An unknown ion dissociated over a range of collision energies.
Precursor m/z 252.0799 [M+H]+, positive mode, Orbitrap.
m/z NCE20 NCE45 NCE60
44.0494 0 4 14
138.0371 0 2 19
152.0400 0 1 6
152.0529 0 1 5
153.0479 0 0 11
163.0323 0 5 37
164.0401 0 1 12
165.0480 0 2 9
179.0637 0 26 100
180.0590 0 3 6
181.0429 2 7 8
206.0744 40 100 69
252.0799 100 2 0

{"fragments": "206.0744 C10H12N3S+; 164.0401 C8H8N2S+; 163.0323 C8H7N2S+; 44.0494 C2H6N+", "formula": "C11H13N3O2S", "smiles": "Cc1sc2ncnc(NC(C)C(=O)O)c2c1C"}
